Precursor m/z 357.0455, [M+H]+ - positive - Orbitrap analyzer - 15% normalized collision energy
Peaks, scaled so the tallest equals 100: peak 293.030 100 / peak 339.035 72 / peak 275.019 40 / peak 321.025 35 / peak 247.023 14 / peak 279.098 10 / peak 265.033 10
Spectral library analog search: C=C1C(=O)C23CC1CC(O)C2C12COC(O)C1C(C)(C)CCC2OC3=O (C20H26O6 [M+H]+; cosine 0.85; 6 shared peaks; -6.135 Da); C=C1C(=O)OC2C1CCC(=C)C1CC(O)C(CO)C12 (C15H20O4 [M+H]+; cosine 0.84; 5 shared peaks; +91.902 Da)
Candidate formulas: C14H3F3N8O (+0.1 ppm), C9H14F5N2O3PS (-0.2 ppm), C14H12O11 (+0.7 ppm), C11H16Cl2FN4O2P (+2.9 ppm); 73 CHNOPSFCl formulas within 5 ppm
Identify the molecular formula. C14H12O11
Interpreted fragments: 339.035 C14H11O10+, 321.025 C14H9O9+, 293.030 C13H9O8+, 275.019 C13H7O7+, 265.033 C12H9O7+, 247.023 C12H7O6+
Substructure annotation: carboxylic acid, lactone, phenol, benzene ring
What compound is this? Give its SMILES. O=C(O)CC(C(=O)O)C1c2c(cc(O)c(O)c2O)C(=O)OC1C(=O)O
Chemical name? (2R)-2-[(3S)-3-carboxy-5,6,7-trihydroxy-1-oxo-3,4-dihydro-1H-2-benzopyran-4-yl]butanedioic acid
Genus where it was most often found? Phyllanthus
